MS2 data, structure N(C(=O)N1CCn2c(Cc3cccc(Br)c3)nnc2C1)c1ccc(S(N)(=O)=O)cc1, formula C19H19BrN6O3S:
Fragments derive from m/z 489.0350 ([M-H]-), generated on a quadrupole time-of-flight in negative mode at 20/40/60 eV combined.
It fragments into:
strong (>30%): 291.0260 [C12H12BrN4-] 489.0347 [C19H18BrN6O3S-] 197.0025 [C7H5N2O3S-]
medium (5-30%): 78.9199 [Br-] 248.9905
weak (<5%): 171.0236 [C6H7N2O2S-] 133.0410 [C7H5N2O-]
